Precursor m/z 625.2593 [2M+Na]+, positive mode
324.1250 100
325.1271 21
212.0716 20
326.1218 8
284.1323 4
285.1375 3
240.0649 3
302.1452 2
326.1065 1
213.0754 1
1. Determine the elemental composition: C14H23NO4S
2. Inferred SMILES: O=C(N1CCCC2(CCS(=O)(=O)C2)C1)C1(O)CCCC1
3. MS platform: Bruker timsTOF Pro 2
4. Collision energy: 60 eV
5. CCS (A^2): 232.6
